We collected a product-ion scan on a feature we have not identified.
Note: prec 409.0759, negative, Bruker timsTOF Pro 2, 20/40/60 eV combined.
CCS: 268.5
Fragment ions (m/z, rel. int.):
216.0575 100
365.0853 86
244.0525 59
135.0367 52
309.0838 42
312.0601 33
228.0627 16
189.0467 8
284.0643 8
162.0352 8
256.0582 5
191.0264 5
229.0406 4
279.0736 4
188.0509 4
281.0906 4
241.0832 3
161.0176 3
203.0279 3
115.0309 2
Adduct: [M-H]-
Formula: C20H12F2N4O4
Smiles: O=c1nc2n(nc1-c1ccc(F)cc1)C1(C(=O)O)CCC(=O)N1c1ccc(F)cc1-2
